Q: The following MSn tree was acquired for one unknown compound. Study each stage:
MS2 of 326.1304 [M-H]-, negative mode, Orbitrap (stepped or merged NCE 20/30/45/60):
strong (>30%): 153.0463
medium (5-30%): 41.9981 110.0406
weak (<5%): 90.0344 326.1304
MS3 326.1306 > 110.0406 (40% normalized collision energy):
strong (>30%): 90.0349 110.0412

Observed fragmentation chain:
C18H17FN3O2- -(C12H12N2O2)-> C6H5FN-
Question: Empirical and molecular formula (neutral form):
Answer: C18H18FN3O2
Question: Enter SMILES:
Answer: NC(=O)c1cc(NC(=O)NC2(Cc3ccccc3)CC2)ccc1F
